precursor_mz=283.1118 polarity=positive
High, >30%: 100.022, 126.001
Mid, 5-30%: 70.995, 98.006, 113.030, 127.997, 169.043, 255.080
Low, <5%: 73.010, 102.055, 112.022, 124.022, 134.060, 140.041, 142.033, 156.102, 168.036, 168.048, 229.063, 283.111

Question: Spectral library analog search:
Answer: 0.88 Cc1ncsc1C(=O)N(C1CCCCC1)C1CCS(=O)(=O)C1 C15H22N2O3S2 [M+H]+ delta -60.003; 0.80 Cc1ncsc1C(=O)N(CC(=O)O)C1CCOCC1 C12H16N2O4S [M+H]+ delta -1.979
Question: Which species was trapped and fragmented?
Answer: [M+H]+
Question: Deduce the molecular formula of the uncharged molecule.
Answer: C13H18N2O3S
Question: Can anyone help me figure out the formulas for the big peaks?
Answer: 169.043 C7H9N2OS+, 126.001 C5H4NOS+, 100.022 C4H6NS+
Question: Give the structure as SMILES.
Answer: C(=O)(c1scnc1C)N(C1CCC1)C(C)C(=O)OC
Question: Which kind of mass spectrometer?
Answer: Bruker timsTOF Pro 2
Question: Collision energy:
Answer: 40 eV
Question: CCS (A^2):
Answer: 165.6
